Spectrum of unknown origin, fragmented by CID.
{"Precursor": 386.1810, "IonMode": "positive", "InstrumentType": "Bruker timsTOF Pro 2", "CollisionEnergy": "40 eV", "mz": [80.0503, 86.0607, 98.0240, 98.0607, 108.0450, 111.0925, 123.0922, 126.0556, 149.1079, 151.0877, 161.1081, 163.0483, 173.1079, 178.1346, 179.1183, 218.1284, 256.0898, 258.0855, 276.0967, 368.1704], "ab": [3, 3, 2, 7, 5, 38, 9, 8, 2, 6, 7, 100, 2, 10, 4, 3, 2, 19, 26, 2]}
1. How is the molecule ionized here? [M+H]+
2. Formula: C17H22F3N5O2
3. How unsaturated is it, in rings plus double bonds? 8
4. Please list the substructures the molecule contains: amide; pyrazole; trifluoromethyl
5. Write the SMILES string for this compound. Cc1nn(C)c(C)c1C1OCCC1NC(=O)Cn1nc(C(F)(F)F)cc1C
